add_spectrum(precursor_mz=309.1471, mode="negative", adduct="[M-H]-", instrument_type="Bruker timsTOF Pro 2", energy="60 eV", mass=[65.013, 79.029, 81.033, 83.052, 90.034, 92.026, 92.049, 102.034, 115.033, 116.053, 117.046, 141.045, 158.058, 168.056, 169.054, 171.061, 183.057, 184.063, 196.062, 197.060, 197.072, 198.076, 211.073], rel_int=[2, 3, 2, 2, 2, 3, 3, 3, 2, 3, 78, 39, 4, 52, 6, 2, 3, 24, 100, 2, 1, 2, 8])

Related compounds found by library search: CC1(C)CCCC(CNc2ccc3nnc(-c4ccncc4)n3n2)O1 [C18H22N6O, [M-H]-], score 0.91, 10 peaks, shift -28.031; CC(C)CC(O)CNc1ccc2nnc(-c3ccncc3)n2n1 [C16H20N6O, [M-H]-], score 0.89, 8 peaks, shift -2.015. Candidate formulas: C8H20ClFN10 (-0.4 ppm), C16H18N6O (+0.5 ppm), C14H23N4O2P (-4.8 ppm); 30 CHNOPSFCl formulas within 10 ppm. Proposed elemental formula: C16H18N6O. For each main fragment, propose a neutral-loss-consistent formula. 211.073 C10H7N6-; 196.062 C10H6N5-; 184.063 C9H6N5-. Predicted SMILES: OCC(CNc1ccc2nnc(-c3ccncc3)n2n1)C1CC1.
